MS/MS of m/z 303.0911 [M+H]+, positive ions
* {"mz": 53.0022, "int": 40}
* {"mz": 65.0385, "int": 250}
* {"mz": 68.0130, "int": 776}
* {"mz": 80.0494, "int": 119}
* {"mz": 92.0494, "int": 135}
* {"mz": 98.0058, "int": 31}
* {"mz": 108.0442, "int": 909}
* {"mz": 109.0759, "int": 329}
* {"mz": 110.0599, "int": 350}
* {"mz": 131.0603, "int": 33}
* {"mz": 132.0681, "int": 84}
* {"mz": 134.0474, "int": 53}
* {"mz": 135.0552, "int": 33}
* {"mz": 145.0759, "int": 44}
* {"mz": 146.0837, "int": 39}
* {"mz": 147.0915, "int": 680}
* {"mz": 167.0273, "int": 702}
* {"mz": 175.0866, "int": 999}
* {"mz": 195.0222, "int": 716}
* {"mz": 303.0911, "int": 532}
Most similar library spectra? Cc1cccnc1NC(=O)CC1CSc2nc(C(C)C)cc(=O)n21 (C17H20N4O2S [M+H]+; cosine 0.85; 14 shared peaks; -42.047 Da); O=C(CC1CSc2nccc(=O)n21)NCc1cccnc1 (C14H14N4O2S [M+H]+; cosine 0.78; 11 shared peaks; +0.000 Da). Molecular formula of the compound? C14H14N4O2S. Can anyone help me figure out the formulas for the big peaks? 195.0222 C8H7N2O2S+; 175.0866 C10H11N2O+; 167.0273 C7H7N2OS+; 147.0915 C9H11N2+; 68.0130 C3H2NO+. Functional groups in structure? amide, thioether, pyridine, pyrimidine. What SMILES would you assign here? Cc1ccnc(NC(=O)CC2CSc3nccc(=O)n32)c1. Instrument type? Orbitrap ID-X, MSn scans merged into one pseudo-MS2. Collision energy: NCE 20/30/40/60 merged.
